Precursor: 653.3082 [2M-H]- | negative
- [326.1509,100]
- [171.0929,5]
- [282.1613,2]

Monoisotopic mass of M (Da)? 327.1583
Elemental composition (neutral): C18H21N3O3
Best-matching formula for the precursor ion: C36H41N6O6-
Any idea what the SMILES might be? Cc1cc(C)n(-c2ccc(C(=O)NC3CCC(C(=O)O)C3)cc2)n1
Instrument: Bruker timsTOF Pro 2
Energy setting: stepped 20/40/60 eV
Collision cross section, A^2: 259.2
